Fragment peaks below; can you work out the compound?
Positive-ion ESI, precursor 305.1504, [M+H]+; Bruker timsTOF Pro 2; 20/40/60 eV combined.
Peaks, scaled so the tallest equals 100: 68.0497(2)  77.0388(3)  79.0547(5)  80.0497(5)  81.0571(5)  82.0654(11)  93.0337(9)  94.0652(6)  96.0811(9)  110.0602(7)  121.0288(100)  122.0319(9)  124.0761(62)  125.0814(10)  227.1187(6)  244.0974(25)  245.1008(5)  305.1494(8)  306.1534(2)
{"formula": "C16H20N2O4", "smiles": "CC(C)c1cnc(COc2ccc(C(=O)NCCO)cc2)o1"}
